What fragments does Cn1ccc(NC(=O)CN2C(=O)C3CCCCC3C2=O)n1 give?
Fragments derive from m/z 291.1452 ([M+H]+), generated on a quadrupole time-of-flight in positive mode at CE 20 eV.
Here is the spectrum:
mz = 98.0717 166.0867 194.0813 273.1342 291.1453
I = 177 999 193 130 574
ann = [C4H8N3+] [C9H12NO2+] [C10H12NO3+] [C14H17N4O2+] [C14H19N4O3+]
Collision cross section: 234.6
